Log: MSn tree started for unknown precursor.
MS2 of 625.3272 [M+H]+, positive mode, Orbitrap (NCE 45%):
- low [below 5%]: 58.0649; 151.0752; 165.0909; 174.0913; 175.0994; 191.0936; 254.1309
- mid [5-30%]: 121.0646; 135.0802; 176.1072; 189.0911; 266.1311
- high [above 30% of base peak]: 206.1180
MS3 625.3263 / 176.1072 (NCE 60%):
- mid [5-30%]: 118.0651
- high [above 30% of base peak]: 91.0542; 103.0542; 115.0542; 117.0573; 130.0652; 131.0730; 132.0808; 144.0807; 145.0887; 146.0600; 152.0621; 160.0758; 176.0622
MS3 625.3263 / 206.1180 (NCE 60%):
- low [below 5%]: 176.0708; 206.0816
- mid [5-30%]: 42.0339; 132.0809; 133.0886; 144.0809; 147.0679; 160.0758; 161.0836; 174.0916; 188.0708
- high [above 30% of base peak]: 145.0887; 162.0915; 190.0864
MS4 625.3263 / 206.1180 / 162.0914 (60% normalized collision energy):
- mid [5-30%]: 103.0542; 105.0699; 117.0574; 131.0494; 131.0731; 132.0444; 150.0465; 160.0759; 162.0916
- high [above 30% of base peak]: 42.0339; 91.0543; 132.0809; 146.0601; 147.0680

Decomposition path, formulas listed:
C38H45N2O6+, minus C27H31NO5 gives C11H14NO+
C38H45N2O6+, minus C26H29NO4 gives C12H16NO2+, minus C2H4O gives C10H12NO+
Question: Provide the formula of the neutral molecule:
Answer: C38H44N2O6
Question: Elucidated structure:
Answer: COc1ccc(CC2c3cc(Oc4cc(CC5c6cc(OC)c(OC)cc6CCN5C)ccc4O)c(OC)cc3CCN2C)cc1
Question: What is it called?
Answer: Neferine
Question: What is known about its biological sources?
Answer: Nelumbo nucifera
